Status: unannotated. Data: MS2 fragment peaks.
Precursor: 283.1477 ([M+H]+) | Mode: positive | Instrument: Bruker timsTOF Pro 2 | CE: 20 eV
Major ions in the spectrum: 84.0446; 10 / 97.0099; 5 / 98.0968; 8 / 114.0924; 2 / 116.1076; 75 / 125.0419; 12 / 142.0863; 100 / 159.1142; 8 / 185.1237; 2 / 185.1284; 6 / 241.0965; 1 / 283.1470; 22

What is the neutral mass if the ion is [M+H]+? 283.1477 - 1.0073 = 282.1404 Da.
Accurate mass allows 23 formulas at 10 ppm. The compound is C14H22N2O2S (+0.8 ppm, 5 rings plus double bonds).
Identify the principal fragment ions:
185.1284 C9H17N2O2+, loss of C5H6S
159.1142 C7H15N2O2+, loss of C7H8S
142.0863 C7H12NO2+, loss of C7H11NS
125.0419 C7H9S+, loss of C7H14N2O2
116.1076 C6H14NO+, loss of C8H9NOS
98.0968 C6H12N+, loss of C8H11NO2S
97.0099 C5H5S+, loss of C9H18N2O2
84.0446 C4H6NO+, loss of C10H17NOS
For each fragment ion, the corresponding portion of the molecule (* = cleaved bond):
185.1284 *C(C)NC(=O)N1CC(C)OC(C)C1
159.1142 *NC(=O)N1CC(C)OC(C)C1
142.0863 *C(=O)N1CC(C)OC(C)C1
125.0419 *C(C)Cc1ccsc1
Solution: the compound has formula C14H22N2O2S and SMILES CC(Cc1ccsc1)NC(=O)N1CC(C)OC(C)C1.
